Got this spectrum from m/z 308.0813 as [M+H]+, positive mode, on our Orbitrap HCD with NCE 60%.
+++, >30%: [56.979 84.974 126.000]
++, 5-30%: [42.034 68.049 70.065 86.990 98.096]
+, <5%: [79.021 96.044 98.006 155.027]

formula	C12H13N5O3S
smiles	Cc1nscc1C(=O)N1CCC(n2cc(C(=O)O)nn2)C1
